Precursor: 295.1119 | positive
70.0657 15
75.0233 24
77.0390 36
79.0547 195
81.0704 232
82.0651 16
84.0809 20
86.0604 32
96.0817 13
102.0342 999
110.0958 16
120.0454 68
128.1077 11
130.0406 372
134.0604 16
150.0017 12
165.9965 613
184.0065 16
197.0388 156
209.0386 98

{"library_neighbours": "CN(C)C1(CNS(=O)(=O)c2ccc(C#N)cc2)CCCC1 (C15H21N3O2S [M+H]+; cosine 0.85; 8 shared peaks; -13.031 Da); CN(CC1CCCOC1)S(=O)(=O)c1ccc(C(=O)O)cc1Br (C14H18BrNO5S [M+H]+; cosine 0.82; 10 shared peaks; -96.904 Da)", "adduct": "[M+H]+", "candidate_formulas": "C14H15F5O (+1.1 ppm), C9H13F3N6O2 (-2.0 ppm), C14H18N2O3S (+2.8 ppm), C10H17F2N4O2P (-3.7 ppm); 37 CHNOPSFCl formulas within 10 ppm", "formula": "C14H18N2O3S", "groups": "nitrile, sulfonamide, benzene ring", "smiles": "CN(CC1CCCCO1)S(=O)(=O)c1ccccc1C#N", "instrument": "Bruker timsTOF Pro 2", "collision_energy": "40 eV", "ccs": "158.5"}
